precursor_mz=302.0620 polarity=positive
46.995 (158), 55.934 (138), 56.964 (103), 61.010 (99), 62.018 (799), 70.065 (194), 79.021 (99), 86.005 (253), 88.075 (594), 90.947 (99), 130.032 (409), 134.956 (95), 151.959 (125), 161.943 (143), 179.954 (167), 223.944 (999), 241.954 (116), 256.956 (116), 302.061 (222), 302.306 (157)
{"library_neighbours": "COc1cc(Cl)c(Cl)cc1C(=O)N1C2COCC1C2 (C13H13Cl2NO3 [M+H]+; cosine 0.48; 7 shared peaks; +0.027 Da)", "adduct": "[M+H]+", "formula": "C11H15N3O3S2", "smiles": "NS(=O)(=O)c1ccc(NC(=S)N2CCOCC2)cc1", "instrument": "Orbitrap ID-X", "collision_energy": "stepped or merged NCE 20/30/60"}
